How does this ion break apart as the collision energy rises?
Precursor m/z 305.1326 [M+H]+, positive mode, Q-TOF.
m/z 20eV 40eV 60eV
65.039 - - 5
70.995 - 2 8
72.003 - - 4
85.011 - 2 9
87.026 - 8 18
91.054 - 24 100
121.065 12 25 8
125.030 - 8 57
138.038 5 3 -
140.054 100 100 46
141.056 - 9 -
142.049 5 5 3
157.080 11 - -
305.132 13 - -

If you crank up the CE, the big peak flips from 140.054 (C7H10NS+) to 91.054 (C7H7+).
formula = C16H20N2O2S
smiles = CCc1cnc(C(C)NC(=O)Cc2ccccc2OC)s1
name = N-[1-(5-ethyl-1,3-thiazol-2-yl)ethyl]-2-(2-methoxyphenyl)acetamide
